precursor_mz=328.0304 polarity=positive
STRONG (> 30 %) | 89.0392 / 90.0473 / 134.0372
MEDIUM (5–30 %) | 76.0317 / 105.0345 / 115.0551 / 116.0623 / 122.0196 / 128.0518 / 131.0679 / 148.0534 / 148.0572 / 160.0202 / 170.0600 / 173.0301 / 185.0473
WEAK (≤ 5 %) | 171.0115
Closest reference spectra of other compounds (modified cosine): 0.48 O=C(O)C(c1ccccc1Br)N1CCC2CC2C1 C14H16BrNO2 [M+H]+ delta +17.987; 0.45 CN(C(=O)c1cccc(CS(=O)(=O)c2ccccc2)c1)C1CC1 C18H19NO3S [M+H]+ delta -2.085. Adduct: [M+H]+. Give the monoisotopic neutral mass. 327.0235. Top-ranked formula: C13H13NO5S2. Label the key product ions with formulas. 148.0534 C9H8O2+, 134.0372 C8H6O2+, 90.0473 C7H6+, 89.0392 C7H5+, 76.0317 C6H4+. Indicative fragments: 105.0345 = benzoyl. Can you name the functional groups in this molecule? ester; methoxy; sulfonamide; benzene ring; thiophene. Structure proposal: COC(=O)c1ccc(S(=O)(=O)Nc2ccsc2)cc1OC. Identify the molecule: methyl 2-methoxy-4-[(thiophen-3-yl)sulfamoyl]benzoate. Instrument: Bruker timsTOF Pro 2. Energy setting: 60 eV. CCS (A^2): 254.2.
